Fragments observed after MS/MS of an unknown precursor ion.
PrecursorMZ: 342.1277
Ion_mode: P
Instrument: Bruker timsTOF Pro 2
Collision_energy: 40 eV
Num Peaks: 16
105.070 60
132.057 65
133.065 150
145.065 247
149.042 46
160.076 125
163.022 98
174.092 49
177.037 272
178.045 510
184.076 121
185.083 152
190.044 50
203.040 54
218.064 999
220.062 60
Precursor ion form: [M+H]+
What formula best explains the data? C18H19N3O2S
SMILES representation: COc1ccc(C)cc1-c1csc(Cn2c(C)cc(C)nc2=O)n1
Library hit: 1-{[4-(2-methoxy-5-methylphenyl)-1,3-thiazol-2-yl]methyl}-4,6-dimethyl-1,2-dihydropyrimidin-2-one
